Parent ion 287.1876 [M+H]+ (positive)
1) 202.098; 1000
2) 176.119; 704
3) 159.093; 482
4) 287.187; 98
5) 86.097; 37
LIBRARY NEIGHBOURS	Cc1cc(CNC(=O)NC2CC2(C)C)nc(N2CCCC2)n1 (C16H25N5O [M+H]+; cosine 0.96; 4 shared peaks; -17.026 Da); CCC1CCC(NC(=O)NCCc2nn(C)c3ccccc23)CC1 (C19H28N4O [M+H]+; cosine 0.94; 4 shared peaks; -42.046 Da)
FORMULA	C16H22N4O
FRAGMENTS	202.098 C11H12N3O+; 176.119 C10H14N3+; 159.093 C10H11N2+; 86.097 C5H12N+
GROUPS	urea, benzene ring, pyrazole
SMILES	Cn1nc(CCNC(=O)NC2CCCC2)c2ccccc21
INSTRUMENT	Bruker timsTOF Pro 2
COLLISION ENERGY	20 eV
